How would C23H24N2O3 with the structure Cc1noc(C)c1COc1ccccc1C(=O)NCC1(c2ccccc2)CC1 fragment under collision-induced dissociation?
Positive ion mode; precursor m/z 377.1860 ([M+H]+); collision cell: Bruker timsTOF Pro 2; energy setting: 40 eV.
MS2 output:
68.0498 52 C4H6N+
110.0608 100 C6H8NO+
121.0289 53 C7H5O2+
131.0826 3
131.0878 6 C10H11+
138.0558 5 C7H8NO2+
148.1130 61 C10H14N+
257.1660 9 C16H21N2O+
